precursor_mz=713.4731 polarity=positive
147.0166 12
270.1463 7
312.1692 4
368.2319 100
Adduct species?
[2M+Na]+
Give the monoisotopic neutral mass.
345.2416
Which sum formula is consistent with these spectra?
C20H31N3O2
Best-matching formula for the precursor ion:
C40H62N6NaO4+
What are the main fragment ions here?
368.2319 C20H31N3NaO2+; 312.1692 C16H23N3NaO2+; 147.0166 C5H4N2NaO2+
Predicted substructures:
amide
Canonical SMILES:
CN(C(=O)CCc1nc(C(C)(C)C)no1)C1C2CC3CC(C2)CC1C3
Which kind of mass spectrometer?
Bruker timsTOF Pro 2
CE:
60 eV
Collision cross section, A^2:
268.0
